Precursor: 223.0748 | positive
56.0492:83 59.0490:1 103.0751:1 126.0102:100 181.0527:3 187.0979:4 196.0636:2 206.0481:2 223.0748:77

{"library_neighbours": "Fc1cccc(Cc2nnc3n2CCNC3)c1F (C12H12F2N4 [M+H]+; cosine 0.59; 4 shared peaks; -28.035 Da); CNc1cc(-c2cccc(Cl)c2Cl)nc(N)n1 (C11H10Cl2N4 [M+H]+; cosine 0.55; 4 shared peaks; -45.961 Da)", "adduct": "[M+H]+", "formula": "C10H11ClN4", "rdbe": "7", "class": "Halopyridines", "name": "Acetamiprid", "smiles": "C(c1ccc(Cl)nc1)N(C)C(C)=NC#N", "reported_from": "Streptomyces canus", "instrument": "Orbitrap ID-X", "collision_energy": "20% (normalized)"}
